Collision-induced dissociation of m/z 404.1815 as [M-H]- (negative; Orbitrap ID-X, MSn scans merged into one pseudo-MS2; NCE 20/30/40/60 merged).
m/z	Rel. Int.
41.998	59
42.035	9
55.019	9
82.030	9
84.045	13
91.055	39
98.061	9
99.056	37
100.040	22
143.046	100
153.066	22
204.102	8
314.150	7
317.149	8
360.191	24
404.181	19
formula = C20H27N3O6
precursor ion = C20H26N3O6-
fragments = 360.191 C19H26N3O4-; 143.046 C5H7N2O3-; 99.056 C4H7N2O-; 91.055 C7H7-; 41.998 CNO-
class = Amino acids, peptides, and analogues
name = imidapril
smiles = CCOC(=O)C(CCc1ccccc1)NC(C)C(=O)N1C(=O)N(C)CC1C(=O)O
